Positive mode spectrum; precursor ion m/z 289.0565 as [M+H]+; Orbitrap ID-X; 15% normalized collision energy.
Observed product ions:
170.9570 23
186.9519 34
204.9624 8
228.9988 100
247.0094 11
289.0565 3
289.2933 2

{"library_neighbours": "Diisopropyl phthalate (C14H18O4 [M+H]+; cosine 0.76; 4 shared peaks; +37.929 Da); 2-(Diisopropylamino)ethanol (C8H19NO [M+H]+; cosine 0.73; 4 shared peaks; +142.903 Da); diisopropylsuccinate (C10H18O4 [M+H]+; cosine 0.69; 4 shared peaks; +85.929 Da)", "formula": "C12H16O4S2", "neutral_losses": "C3H6 (propene) to 247.0094", "smiles": "CC(C)OC(=O)C(C(=O)OC(C)C)=C1SC=CS1", "name": "malotilate"}
